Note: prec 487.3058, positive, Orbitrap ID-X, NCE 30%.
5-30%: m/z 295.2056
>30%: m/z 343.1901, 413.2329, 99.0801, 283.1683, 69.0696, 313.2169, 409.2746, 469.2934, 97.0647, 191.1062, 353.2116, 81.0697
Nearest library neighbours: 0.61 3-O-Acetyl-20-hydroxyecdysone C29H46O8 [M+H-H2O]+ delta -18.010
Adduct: [M+H-2H2O]+
Formula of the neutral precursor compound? C29H46O8
Interpreted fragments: 413.2329 C25H33O5+; 343.1901 C21H27O4+; 99.0801 C6H11O+
What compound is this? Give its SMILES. CC(C)(O)CCC(O)C(C)(O)C1CCC2(O)C3=CC(=O)C4CC(O)C(OC(C)=O)CC4(C)C3CCC12C
Chemical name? 2-O-Acetyl-20-hydroxyecdysone
Genus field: Rhaponticum
